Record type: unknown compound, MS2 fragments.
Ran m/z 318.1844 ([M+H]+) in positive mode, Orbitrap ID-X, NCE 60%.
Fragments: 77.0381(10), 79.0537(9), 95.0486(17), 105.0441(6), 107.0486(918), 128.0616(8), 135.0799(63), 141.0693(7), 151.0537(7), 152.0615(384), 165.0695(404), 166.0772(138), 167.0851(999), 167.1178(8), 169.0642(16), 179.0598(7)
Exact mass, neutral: 317.1780. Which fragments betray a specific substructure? 107.0486 = hydroxybenzyl. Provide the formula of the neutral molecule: C22H23NO. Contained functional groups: secondary amine, benzene ring. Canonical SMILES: CCOc1ccc(CNC(c2ccccc2)c2ccccc2)cc1.
